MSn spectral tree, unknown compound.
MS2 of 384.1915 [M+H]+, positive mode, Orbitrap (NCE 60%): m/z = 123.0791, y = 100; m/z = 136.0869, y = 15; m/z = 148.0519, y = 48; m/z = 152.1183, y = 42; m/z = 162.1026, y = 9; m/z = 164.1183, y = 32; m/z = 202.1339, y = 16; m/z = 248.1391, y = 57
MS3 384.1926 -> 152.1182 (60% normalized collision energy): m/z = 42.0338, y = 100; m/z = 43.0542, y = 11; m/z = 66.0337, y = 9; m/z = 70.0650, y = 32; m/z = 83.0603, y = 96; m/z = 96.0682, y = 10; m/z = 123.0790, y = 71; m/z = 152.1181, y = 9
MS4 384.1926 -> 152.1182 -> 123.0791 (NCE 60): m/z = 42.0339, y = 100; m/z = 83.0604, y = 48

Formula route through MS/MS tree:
C21H26N3O4+ -(C13H12O4)-> C8H14N3+ -(C2H5)-> C6H9N3+
Formula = C21H25N3O4
Smiles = c1ccc2c(c1OC)OCC1(C(=O)O)CN(c3cc(C)nc(CCC)n3)CC21
